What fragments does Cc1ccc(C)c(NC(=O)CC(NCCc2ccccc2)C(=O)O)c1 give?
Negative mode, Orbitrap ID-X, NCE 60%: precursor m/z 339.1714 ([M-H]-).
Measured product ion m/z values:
mass	120.081	174.092	156.081
I(rel)	100	78	65
ion	C8H10N-	C11H12NO-	C11H10N-
